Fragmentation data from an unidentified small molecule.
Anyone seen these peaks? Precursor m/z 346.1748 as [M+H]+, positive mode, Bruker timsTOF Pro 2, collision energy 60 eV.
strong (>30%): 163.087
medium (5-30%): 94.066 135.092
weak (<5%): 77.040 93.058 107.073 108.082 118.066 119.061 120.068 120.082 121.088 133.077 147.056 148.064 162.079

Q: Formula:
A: C16H22F3N3O2
Q: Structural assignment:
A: Cc1cc(C)c(NC(=O)N2CC(C(F)(F)F)OC(C)(C)C2)c(C)n1
